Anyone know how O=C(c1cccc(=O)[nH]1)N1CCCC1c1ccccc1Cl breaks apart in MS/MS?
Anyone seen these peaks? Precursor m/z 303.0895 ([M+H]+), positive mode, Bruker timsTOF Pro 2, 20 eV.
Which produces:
5-30%: 94.029 [C5H4NO+] 129.070 [C10H9+] 130.078 [C10H10+] 139.051 [C6H7N2O2+] 285.080 [C16H14ClN2O+]
above 30% of base peak: 122.024 [C6H4NO2+] 151.051 [C7H7N2O2+] 165.047 [C10H10Cl+] 303.090 [C16H16ClN2O2+]
CCS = 164.1
